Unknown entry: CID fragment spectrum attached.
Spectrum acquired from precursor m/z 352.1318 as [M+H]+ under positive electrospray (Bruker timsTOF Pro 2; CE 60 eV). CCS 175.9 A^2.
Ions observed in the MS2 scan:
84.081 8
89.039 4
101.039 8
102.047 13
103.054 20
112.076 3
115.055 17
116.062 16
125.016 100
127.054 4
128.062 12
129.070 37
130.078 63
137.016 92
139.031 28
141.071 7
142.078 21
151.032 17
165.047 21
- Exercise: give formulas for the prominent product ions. 165.047 C10H10Cl+; 142.078 C11H10+; 139.031 C8H8Cl+; 137.016 C8H6Cl+; 130.078 C10H10+; 129.070 C10H9+; 125.016 C7H6Cl+; 103.054 C8H7+
- Annotate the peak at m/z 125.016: C7H6Cl+
- Anyone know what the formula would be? C18H22ClNO4
- Compound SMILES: O=C(O)C1CCCN(C(=O)C2(c3ccc(Cl)cc3)CCOCC2)C1
- Proposed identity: 1-[4-(4-chlorophenyl)oxane-4-carbonyl]piperidine-3-carboxylic acid
